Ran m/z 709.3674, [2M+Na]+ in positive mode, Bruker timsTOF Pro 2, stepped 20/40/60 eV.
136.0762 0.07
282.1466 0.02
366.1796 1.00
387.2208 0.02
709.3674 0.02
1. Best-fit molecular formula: C19H25N3O3
2. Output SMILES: COc1ccccc1C(NC(=O)CC1CCCCC1)c1noc(C)n1
3. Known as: 2-cyclohexyl-N-[(2-methoxyphenyl)(5-methyl-1,2,4-oxadiazol-3-yl)methyl]acetamide
